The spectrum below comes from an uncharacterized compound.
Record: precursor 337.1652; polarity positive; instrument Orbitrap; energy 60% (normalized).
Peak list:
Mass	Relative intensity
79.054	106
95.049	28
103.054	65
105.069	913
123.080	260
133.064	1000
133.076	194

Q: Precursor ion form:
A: [M+H]+
Q: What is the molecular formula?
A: C19H20N4O2
Q: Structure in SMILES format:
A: Cc1ccc(C)c(C(=O)N2CCN(c3nc4cccnc4o3)CC2)c1
Q: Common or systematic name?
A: 1-(2,5-DIMETHYLBENZOYL)-4-{[1,3]OXAZOLO[5,4-B]PYRIDIN-2-YL}PIPERAZINE
